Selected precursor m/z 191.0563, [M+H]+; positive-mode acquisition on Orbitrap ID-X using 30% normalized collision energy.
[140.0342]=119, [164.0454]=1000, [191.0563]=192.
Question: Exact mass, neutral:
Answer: 190.0491
Question: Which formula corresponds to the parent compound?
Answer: C8H6N4O2
Question: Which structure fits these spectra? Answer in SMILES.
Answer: O=C(O)c1ccnc(-n2cncn2)c1
Question: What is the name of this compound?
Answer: 2-(1H-1,2,4-triazol-1-yl)pyridine-4-carboxylic acid
